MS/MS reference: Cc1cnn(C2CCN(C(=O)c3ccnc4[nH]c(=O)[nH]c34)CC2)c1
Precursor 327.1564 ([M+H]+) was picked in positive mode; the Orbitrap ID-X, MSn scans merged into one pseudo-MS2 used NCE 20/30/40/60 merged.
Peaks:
Peak m/z	abundance	ion
84.081	100.0	C5H10N+
106.040	38.3	C5H4N3+
107.024	34.7
162.030	42.9	C7H4N3O2+
166.134	50.5	C9H16N3+
180.040	60.6
245.104	58.8	C12H13N4O2+
327.157	83.4	C16H19N6O2+
